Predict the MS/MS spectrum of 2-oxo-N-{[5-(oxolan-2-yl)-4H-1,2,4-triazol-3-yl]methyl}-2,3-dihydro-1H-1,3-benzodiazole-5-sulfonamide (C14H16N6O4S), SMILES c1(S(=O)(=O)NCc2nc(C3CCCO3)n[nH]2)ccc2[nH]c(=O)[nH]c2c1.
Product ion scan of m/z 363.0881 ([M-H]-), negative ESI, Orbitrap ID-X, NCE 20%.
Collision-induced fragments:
MZ = 212.013 229.039 333.077 345.078 363.087
I = 999 253 61 61 700
annotation = [C7H6N3O3S-] [C7H9N4O3S-] [C13H13N6O3S-] [C14H13N6O3S-] [C14H15N6O4S-]
